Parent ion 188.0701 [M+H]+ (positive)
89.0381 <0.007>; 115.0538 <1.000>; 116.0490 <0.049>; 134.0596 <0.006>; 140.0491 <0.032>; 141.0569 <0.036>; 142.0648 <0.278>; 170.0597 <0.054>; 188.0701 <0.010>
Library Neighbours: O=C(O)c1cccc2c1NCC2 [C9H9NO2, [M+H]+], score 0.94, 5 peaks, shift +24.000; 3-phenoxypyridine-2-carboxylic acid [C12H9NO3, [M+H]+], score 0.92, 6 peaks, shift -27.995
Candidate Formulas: C6H10ClN5 (+1.9 ppm), C11H9NO2 (-2.7 ppm), C6H9F4NO (+4.3 ppm)
Formula: C11H9NO2
Fragments: 170.0597 C11H8NO+, 142.0648 C10H8N+, 141.0569 C10H7N+, 140.0491 C10H6N+
Neutral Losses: H2O (water) to 170.0597; CH2O2 (formic acid (or H2O + CO)) to 142.0648
Smiles: Cc1ccc2cccc(C(=O)O)c2n1
Instrument: Orbitrap ID-X
Collision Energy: NCE 60%
